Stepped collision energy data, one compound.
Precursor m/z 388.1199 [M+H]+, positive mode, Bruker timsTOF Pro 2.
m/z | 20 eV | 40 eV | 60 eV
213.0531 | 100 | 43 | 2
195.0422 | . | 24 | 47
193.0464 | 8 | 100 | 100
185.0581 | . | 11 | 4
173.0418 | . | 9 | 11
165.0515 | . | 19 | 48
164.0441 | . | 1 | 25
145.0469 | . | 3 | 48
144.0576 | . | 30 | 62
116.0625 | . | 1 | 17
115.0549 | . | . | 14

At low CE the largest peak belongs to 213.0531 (C11H8F3O+); by high CE, 193.0464 (C11H7F2O+) is largest.
Formula: C18H20F3NO3S
Smiles: O=C(C1CC1c1ccccc1C(F)(F)F)N(C1CC1)C1CCS(=O)(=O)C1
